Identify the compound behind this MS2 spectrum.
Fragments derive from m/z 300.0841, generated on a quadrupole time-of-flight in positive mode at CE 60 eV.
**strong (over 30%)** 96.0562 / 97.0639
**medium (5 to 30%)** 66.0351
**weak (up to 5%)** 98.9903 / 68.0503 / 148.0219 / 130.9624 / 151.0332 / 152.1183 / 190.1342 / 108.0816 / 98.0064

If [M+H]+ is correct, the neutral compound is 300.0841 - 1.0073 = 299.0768 Da.
At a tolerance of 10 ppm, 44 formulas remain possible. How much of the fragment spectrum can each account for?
C9H18FN3O3S2 -1.8 ppm, 96%
C12H17N3O2S2 +2.0 ppm, 100%
C10H22NO3PS2 -3.5 ppm, 98%
C14H18ClNO2S +7.2 ppm, 98%
C13H18NO3PS +7.8 ppm, 98%
Candidate C12H17N3O2S2 preferred (+2.0 ppm, RDBE 6); candidates such as C10H22NO3PS2 achieve the same coverage only with more heteroatom kinds.
Peak-by-peak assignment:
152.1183 C8H14N3+, loss of C4H4O2S2
130.9624 C4H3OS2+, loss of C8H15N3O
108.0816 C7H10N+, loss of C5H8N2O2S2
96.0562 C4H6N3+, loss of C8H12O2S2
66.0351 C4H4N+, loss of C8H14N2O2S2
Proposed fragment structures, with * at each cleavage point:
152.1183 *Nc1cc(CC(C)(C)C)[nH]n1
96.0562 *Cc1cc(N*)n[nH]1
Structure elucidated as CC(C)(C)Cc1cc(NS(=O)(=O)c2cccs2)n[nH]1; its formula is C12H17N3O2S2.
